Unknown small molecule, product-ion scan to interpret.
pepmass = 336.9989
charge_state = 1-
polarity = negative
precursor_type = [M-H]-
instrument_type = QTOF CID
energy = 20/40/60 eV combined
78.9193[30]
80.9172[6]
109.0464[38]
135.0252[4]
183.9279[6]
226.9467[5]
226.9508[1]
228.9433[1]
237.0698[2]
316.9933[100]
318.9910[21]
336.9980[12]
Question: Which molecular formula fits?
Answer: C14H12BrFN2O2
Question: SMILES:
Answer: Cn1cc(NC(=O)Cc2ccccc2F)cc(Br)c1=O
